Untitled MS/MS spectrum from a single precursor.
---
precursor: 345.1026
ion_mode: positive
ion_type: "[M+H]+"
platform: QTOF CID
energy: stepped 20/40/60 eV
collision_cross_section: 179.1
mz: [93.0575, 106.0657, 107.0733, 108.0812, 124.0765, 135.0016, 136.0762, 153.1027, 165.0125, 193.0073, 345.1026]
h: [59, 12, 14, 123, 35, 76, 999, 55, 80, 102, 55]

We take [M+H]+, so the intact neutral weighs 345.1026 - 1.0073 = 344.0953 Da.
Got 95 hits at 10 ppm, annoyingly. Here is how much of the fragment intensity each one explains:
C16H14ClFN6 +0.2 ppm, 100%
C11H11F3N8O2 -1.1 ppm, 100%
C13H14F6N2O2 -1.8 ppm, 100%
C10H15F3N4O6 +2.8 ppm, 100%
C16H16N4O3S +2.9 ppm, 100%
Tie-break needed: C16H16N4O3S = C16H14ClFN6 on fragment coverage. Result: C16H16N4O3S (+2.9 ppm, RDBE 11).
Fragment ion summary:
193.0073 C8H5N2O2S+, loss of C8H12N2O
165.0125 C7H5N2OS+, loss of C9H12N2O2
153.1027 C8H13N2O+, loss of C8H4N2O2S
136.0762 C8H10NO+, loss of C8H7N3O2S
135.0016 C6H3N2S+, loss of C10H14N2O3
124.0765 C7H10NO+, loss of C9H7N3O2S
108.0812 C7H10N+, loss of C9H7N3O3S
93.0575 C6H7N+, loss of C10H10N3O3S
Substructure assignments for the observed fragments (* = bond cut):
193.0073 *C(=O)Cn1cnc2sccc2c1=O
165.0125 *Cn1cnc2sccc2c1=O
153.1027 *NCc1c(C)cc(C)[nH]c1=O
136.0762 *Cc1c(C)cc(C)[nH]c1=O
Identity: N-[(4,6-dimethyl-2-oxo-1,2-dihydropyridin-3-yl)methyl]-2-{4-oxo-3H,4H-thieno[2,3-d]pyrimidin-3-yl}acetamide, C16H16N4O3S, structure Cc1cc(C)c(CNC(=O)Cn2cnc3sccc3c2=O)c(=O)[nH]1.
